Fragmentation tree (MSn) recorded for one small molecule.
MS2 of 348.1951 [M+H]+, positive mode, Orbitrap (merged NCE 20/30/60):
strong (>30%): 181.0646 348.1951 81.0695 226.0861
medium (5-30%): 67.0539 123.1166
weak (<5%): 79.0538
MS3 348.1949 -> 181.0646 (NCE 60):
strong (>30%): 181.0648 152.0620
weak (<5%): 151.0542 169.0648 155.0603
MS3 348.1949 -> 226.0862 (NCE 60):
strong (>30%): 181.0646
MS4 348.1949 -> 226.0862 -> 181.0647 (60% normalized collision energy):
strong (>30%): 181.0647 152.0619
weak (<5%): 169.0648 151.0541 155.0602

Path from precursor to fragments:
C23H26NO2+ -(C10H17NO)-> C13H9O+
C23H26NO2+ -(C9H14)-> C14H12NO2+ -(CH3NO)-> C13H9O+
Question: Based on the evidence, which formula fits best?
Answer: C23H25NO2
Question: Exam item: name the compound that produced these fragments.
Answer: N-(1-bicyclo[2.2.1]hept-2-ylethyl)-9H-xanthene-9-carboxamide
Question: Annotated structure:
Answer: CC(NC(=O)C1c2ccccc2Oc2ccccc21)C1CC2CCC1C2
